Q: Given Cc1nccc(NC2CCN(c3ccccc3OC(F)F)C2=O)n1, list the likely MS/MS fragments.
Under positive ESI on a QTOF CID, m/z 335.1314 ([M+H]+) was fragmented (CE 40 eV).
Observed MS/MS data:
Tall	136.088
Medium	148.088 152.051 109.076 110.072 [C5H8N3+] 267.124 [C15H15N4O+] 158.061
Short	95.061 [C5H7N2+] 295.119 [C16H15N4O2+] 335.132 [C16H17F2N4O2+] 124.056 [C7H7FN+] 132.045 [C8H6NO+]
CCS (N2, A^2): 175.6
